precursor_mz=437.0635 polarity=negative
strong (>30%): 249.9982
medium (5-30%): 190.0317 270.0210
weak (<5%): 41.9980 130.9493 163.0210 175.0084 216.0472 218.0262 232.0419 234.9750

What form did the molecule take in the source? [M-H]-
Which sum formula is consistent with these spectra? C22H18N2O4S2
Candidate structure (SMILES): COc1ccc(C2c3sc(=O)[nH]c3SC3C(=O)N(c4ccc(C)cc4)C(=O)C32)cc1
MS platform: Orbitrap ID-X
Energy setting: NCE 30
